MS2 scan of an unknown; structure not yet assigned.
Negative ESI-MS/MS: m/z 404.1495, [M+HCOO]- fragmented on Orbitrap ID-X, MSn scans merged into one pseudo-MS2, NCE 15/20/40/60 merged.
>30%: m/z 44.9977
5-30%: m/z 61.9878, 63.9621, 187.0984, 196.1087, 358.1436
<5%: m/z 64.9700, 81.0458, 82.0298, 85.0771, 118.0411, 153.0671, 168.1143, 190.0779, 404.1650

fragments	358.1436 C15H24N3O5S-, 196.1087 C9H14N3O2-, 168.1143 C8H14N3O-, 85.0771 C4H9N2-, 64.9700 HO2S-, 63.9621 O2S-
formula	C15H25N3O5S
rdbe	5
groups	amide, sulfonamide, piperazine
name	N-cyclopropyl-2-{4-[(oxan-2-yl)methanesulfonyl]piperazin-1-yl}-2-oxoacetamide
smiles	O=C(NC1CC1)C(=O)N1CCN(S(=O)(=O)CC2CCCCO2)CC1
